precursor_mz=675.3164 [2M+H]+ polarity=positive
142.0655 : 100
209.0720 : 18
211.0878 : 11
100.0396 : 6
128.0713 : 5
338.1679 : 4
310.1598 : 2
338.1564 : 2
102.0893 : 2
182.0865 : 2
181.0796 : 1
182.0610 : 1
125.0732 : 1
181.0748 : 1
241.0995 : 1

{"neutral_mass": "337.1539", "formula": "C18H19N5O2", "groups": "amide, methoxy, benzene ring, pyridine, pyrrolidine", "smiles": "c1(Cn2cc(C(=O)N3CCC(OC)C3)nn2)ccc2ncccc2c1", "instrument": "Bruker timsTOF Pro 2", "collision_energy": "60 eV", "ccs": "245.5"}
